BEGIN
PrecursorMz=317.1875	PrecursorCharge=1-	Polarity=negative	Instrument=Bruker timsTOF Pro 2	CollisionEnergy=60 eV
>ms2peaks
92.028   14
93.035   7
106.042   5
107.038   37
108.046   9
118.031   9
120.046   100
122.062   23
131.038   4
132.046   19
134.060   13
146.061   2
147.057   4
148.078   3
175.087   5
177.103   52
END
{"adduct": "[M-H]-", "neutral_mass": "318.1943", "precursor_ion": "C18H25N2O3-", "fragments": "177.103 C10H13N2O-, 134.060 C8H8NO-, 132.046 C8H6NO-, 122.062 C7H8NO-, 120.046 C7H6NO-, 108.046 C6H6NO-, 107.038 C6H5NO-, 92.028 C6H4O-", "formula": "C18H26N2O3", "rdbe": "7", "groups": "amide; phenol; alcohol; aniline nitrogen; benzene ring; piperazine", "smiles": "O=C(C(O)C1CCCCC1)N1CCN(c2cccc(O)c2)CC1"}
